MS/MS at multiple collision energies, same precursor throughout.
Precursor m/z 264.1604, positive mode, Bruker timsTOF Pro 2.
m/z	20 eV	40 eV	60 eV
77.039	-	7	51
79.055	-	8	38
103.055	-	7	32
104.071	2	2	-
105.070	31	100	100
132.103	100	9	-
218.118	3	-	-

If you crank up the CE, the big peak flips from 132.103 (C6H14NO2+) to 105.070 (C8H9+).
Name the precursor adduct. [M+H]+
Major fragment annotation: 132.103 C6H14NO2+; 105.070 C8H9+; 103.055 C8H7+; 79.055 C6H7+; 77.039 C6H5+
Molecular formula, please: C15H21NO3
Write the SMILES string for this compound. CCOC(=O)CN(CC)C(=O)Cc1ccc(C)cc1
Compound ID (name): ethyl 2-[N-ethyl-2-(4-methylphenyl)acetamido]acetate
